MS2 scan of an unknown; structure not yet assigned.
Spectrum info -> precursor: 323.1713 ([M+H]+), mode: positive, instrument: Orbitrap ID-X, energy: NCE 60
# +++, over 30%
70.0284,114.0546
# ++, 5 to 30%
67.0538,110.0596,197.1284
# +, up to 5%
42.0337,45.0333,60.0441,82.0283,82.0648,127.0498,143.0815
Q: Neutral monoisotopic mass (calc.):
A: 322.1641
Q: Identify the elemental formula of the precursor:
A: C15H23N4O4+
Q: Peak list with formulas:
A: 197.1284 C10H17N2O2+; 114.0546 C5H8NO2+; 110.0596 C6H8NO+; 70.0284 C3H4NO+; 67.0538 C5H7+
Q: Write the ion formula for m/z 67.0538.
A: C5H7+
Q: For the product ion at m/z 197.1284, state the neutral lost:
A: C5H6N2O2
Q: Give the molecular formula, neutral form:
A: C15H22N4O4
Q: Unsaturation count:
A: 7
Q: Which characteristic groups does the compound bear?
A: methoxy, urea, piperidine, morpholine
Q: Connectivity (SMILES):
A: COc1cncc(OC2CCCN(C(=O)N3CCOCC3)C2)n1
